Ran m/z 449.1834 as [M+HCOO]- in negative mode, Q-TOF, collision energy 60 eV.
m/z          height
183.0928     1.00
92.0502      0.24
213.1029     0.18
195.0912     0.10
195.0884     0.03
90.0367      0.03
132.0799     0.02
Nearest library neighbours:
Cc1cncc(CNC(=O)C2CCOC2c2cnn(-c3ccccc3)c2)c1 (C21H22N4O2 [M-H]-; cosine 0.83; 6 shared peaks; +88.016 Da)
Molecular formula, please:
C23H24N4O3
Annotate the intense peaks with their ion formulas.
213.1029 C13H13N2O-, 183.0928 C12H11N2-, 92.0502 C6H6N-
Which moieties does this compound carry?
amide, benzene ring, pyrazole
2D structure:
CC(=O)Nc1ccc(CNC(=O)C2CCOC2c2cnn(-c3ccccc3)c2)cc1
